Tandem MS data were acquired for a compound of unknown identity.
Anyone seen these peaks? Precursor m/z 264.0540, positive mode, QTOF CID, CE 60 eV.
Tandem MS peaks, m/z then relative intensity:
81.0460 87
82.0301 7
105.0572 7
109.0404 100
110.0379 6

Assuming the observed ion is [M+H]+, M is 264.0540 - 1.0073 = 263.0467 Da.
Formula: C12H10ClN3O2, +2.2 ppm, RDBE 9 (one of 32 candidates at 10 ppm).
Subformula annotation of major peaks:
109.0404 C5H5N2O+, loss of C7H6ClNO
105.0572 C7H7N+, loss of C5H4ClN2O2
81.0460 C4H5N2+, loss of C8H6ClNO2
These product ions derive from O=C(Cn1ncccc1=O)Nc1cccc(Cl)c1, molecular formula C12H10ClN3O2.
